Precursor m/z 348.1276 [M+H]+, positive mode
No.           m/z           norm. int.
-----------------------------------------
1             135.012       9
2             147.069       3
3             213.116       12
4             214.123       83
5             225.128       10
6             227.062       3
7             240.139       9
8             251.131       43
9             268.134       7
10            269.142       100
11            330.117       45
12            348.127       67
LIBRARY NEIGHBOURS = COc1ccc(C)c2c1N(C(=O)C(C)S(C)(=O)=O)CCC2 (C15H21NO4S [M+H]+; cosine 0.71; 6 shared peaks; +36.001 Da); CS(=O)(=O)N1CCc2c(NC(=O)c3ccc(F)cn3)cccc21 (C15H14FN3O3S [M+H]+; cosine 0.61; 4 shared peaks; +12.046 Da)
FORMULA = C18H21NO4S
SMILES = c1c(C)cc(Oc2ccc(NC(=O)C(C)S(C)(=O)=O)cc2)cc1C
NAME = N-[4-(3,5-dimethylphenoxy)phenyl]-2-methanesulfonylpropanamide
INSTRUMENT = Bruker timsTOF Pro 2
COLLISION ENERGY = 20 eV
CCS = 192.2
